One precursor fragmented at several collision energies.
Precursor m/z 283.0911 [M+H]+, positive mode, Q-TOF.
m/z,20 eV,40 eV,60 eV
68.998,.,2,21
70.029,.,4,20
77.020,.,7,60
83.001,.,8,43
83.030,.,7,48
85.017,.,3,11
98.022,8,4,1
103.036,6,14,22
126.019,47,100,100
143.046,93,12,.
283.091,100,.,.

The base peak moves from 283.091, C10H14F3N2O4+, at the lowest energy to 126.019, C5H4NO3+, at the highest.
1. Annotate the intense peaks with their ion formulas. 143.046 C5H7N2O3+; 126.019 C5H4NO3+; 103.036 C5H5F2+; 85.017 C3H3NO2+; 83.030 C2H5F2O+; 70.029 C3H4NO+
2. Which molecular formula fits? C10H13F3N2O4
3. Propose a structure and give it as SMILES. CCC(NC(=O)c1cc(OC)no1)C(O)C(F)(F)F
